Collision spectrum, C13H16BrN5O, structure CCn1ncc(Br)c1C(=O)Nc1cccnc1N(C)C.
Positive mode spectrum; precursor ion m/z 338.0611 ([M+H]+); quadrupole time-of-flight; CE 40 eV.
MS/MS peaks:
108.0685 <55> | 117.0587 <22> | 136.0876 <34> | 146.0718 <529> |
158.9556 <50> | 172.9351 <999> | 186.9872 <54> | 200.9665 <693>
CCS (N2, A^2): 169.1
